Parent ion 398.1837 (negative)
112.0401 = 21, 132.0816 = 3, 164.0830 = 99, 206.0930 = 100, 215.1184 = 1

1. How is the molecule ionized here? [M+HCOO]-
2. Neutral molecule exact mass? 353.1852
3. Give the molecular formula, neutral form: C19H23N5O2
4. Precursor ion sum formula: C20H24N5O4-
5. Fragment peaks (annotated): 206.0930 C10H12N3O2-, 164.0830 C8H10N3O-, 112.0401 C5H6NO2-
6. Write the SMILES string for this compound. Cn1cc(CNC(=O)C2CCC(=O)N(C3CC3)C2c2ccncc2)cn1
7. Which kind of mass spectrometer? Bruker timsTOF Pro 2
8. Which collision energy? 40 eV
9. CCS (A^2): 201.9
